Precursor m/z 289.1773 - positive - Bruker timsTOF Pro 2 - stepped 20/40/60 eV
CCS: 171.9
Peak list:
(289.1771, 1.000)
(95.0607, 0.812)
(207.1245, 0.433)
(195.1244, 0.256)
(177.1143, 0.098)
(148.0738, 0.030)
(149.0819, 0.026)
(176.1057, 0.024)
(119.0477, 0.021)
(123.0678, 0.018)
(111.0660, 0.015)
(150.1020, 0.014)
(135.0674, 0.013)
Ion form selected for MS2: [M+H]+
Neutral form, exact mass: 288.1699
Predicted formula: C14H20N6O
Give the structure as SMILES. Cn1cc(CNc2cc(N3CCCC3CO)ncn2)cn1
